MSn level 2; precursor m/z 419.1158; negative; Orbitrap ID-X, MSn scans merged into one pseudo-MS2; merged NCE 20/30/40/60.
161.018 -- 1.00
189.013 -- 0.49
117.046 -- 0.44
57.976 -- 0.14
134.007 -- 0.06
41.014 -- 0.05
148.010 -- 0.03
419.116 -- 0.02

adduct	[M-H]-
neutral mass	420.1232
candidate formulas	C20H19F3N4OS (-0.2 ppm), C15H25N4O6PS (-0.4 ppm), C21H21FO8 (+2.5 ppm), C11H18F5N8O2P (+4.8 ppm); 110 CHNOPSFCl formulas within 5 ppm
formula	C20H19F3N4OS
name	2-[(2-oxo-2-{4-[3-(trifluoromethyl)phenyl]-1-piperazinyl}ethyl)sulfanyl]-1H-benzimidazole
smiles	O=C(CSc1nc2ccccc2[nH]1)N1CCN(c2cccc(C(F)(F)F)c2)CC1
